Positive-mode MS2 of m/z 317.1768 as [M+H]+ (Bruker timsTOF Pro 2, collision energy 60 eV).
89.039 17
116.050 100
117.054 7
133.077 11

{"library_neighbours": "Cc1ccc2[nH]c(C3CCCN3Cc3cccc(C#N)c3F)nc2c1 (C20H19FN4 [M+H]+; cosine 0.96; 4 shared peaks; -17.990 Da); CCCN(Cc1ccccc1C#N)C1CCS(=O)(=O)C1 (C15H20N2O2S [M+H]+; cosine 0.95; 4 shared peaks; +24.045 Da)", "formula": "C20H20N4", "rdbe": "13", "smiles": "Cc1ccc2[nH]c(C3CCCN3Cc3ccc(C#N)cc3)nc2c1", "name": "4-{[2-(5-methyl-1H-1,3-benzodiazol-2-yl)pyrrolidin-1-yl]methyl}benzonitrile"}
